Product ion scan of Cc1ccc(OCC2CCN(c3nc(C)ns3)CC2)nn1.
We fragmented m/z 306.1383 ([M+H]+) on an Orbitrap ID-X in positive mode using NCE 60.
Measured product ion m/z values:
Product m/z & Int. \\
69.0697 & 0.36 \\
74.0058 & 0.08 \\
81.0697 & 0.08 \\
96.0806 & 0.09 \\
111.0552 & 0.08 \\
122.0837 & 0.13 \\
123.0915 & 0.28 \\
128.0276 & 0.58 \\
128.0526 & 0.31 \\
142.0433 & 0.30 \\
155.0636 & 0.16 \\
196.0901 & 1.00 \\
